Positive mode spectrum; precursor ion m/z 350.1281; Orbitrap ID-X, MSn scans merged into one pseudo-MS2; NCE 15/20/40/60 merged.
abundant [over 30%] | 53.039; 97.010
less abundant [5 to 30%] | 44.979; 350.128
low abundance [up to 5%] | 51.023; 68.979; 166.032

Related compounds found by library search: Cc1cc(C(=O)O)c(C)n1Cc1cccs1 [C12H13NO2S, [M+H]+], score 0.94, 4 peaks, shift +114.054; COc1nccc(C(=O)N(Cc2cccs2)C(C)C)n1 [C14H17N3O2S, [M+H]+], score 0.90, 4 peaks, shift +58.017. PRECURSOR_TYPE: [M+H]+. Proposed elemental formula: C15H19N5O3S. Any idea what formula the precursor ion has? C15H20N5O3S+. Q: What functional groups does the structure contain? amide; alcohol; piperazine; thiophene. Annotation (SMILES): CC(O)C(=O)N1CCN(C(=O)c2cn(Cc3cccs3)nn2)CC1.
